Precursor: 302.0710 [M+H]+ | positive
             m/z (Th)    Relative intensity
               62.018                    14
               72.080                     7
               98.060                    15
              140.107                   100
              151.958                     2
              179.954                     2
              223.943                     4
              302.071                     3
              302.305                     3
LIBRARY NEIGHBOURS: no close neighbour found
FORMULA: C14H17Cl2NO2
FRAGMENTS: 72.080 C4H10N+
GROUPS: amide; benzene ring; pyrrolidine; aryl chloride
SMILES: O=C(CCCOc1ccc(Cl)cc1Cl)N1CCCC1
INSTRUMENT: Orbitrap ID-X
COLLISION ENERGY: NCE 30%
